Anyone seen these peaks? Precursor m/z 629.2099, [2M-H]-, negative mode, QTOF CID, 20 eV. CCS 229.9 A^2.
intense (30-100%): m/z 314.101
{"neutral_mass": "315.1082", "formula": "C15H16F3NO3"}
